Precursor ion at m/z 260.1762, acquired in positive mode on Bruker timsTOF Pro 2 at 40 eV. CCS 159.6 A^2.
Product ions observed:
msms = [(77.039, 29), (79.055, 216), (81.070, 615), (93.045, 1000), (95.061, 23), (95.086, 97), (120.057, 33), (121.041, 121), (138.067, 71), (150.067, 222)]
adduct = [M+H]+
formula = C15H21N3O
name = 1-(2-methylpyrimidine-4-carbonyl)-decahydroquinoline
smiles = Cc1nccc(C(=O)N2CCCC3CCCCC32)n1
